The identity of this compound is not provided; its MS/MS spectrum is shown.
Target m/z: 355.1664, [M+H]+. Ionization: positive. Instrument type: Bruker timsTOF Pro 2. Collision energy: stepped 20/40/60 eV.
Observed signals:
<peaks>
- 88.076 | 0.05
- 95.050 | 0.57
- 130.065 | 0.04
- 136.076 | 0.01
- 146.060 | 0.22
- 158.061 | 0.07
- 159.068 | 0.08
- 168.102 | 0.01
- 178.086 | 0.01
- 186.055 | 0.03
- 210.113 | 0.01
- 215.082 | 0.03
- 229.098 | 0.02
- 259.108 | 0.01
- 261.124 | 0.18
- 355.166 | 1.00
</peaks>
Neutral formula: C20H22N2O4
What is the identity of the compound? N-(2-methoxyethyl)-N-[(5-methylfuran-2-yl)methyl]-2-(4-oxo-1,4-dihydroquinolin-1-yl)acetamide
Elucidated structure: C(COC)N(Cc1ccc(C)o1)C(=O)Cn1ccc(=O)c2ccccc21
